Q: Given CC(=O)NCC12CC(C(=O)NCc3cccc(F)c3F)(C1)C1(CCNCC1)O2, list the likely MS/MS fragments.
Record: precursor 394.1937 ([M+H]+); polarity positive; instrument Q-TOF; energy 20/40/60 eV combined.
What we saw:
	m/z 119.086 | y 27
	m/z 127.037 | y 34 | assignment C7H5F2+
	m/z 162.093 | y 41
	m/z 174.092 | y 52
	m/z 347.157 | y 46 | assignment C19H21F2N2O2+
	m/z 365.168 | y 45 | assignment C19H23F2N2O3+
	m/z 376.184 | y 56 | assignment C20H24F2N3O2+
	m/z 394.194 | y 100 | assignment C20H26F2N3O3+
